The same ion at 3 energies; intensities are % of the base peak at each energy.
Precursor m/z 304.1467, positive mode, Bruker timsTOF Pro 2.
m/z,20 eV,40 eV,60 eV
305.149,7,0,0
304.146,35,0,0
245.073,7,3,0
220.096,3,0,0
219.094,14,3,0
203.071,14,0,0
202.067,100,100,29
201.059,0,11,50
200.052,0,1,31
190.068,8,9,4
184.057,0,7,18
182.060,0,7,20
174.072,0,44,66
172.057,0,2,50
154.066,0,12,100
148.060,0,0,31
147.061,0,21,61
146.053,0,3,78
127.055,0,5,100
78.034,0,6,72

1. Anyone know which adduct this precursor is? [M+H]+
2. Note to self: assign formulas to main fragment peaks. 219.094 C12H12FN2O+, 202.067 C12H9FNO+, 201.059 C12H8FNO+, 200.052 C12H7FNO+, 184.057 C12H7FN+, 182.060 C12H8NO+, 174.072 C11H9FN+, 172.057 C11H7FN+
3. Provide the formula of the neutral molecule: C16H18FN3O2
4. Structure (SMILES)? CC(C)NC(=O)NCc1cccnc1Oc1cccc(F)c1
